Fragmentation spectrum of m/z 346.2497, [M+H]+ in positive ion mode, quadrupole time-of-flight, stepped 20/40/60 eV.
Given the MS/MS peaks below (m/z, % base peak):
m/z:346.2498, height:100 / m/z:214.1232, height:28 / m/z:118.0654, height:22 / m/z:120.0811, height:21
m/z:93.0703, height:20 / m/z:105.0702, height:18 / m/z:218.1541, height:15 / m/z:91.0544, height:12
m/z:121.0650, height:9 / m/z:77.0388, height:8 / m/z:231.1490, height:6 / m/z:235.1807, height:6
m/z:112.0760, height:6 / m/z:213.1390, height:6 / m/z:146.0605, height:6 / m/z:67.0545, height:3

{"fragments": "218.1541 C14H20NO+; 214.1232 C14H16NO+; 120.0811 C8H10N+; 118.0654 C8H8N+; 105.0702 C8H9+; 93.0703 C7H9+; 91.0544 C7H7+; 77.0388 C6H5+", "diagnostic_ions": "91.0544 = benzyl/tropylium; 77.0388 = phenyl", "formula": "C20H31N3O2", "groups": "amide, primary amine, tertiary amine, benzene ring, morpholine", "smiles": "CC1CN(Cc2ccccc2CNC(=O)C2CCC(N)C2)CC(C)O1"}
